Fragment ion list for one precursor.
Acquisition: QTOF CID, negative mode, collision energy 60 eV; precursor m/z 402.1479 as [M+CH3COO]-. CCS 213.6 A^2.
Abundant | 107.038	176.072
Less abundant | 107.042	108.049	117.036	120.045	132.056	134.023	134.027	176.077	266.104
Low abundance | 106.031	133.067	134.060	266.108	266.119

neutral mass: 343.1354
precursor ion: C20H24N3O4S-
fragments: 176.072 C10H10NO2-, 134.060 C8H8NO-, 133.067 C9H9O-, 117.036 C8H5O-
formula: C18H21N3O2S
rdbe: 10
groups: amide, tertiary amine, benzene ring, furan, thiazole
smiles: Cc1csc(C(C)NC(=O)c2oc3ccccc3c2CN(C)C)n1
